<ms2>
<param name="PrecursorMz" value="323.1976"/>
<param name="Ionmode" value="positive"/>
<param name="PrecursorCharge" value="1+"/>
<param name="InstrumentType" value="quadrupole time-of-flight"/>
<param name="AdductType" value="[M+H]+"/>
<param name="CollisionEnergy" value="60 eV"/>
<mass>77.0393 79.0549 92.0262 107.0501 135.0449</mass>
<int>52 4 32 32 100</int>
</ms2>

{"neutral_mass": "322.1893", "formula": "C17H26N2O4", "precursor_ion": "C17H27N2O4+", "smiles": "COCC(O)CN1CCCN(C(=O)c2ccc(OC)cc2)CC1"}
